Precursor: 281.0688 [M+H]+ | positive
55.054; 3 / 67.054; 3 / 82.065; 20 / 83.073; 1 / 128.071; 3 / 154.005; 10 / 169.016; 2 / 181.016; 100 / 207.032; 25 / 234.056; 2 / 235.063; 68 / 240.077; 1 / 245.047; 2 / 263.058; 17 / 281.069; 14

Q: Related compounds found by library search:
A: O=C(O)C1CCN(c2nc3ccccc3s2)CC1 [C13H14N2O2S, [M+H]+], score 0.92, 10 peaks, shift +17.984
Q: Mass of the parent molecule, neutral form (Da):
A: 280.0615
Q: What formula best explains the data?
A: C13H13ClN2O3
Q: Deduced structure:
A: O=C(O)C1CCN(c2noc3ccc(Cl)cc23)CC1
Q: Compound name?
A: 1-(5-chloro-1,2-benzoxazol-3-yl)piperidine-4-carboxylic acid
Q: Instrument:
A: Orbitrap ID-X
Q: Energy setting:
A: 30% (normalized)
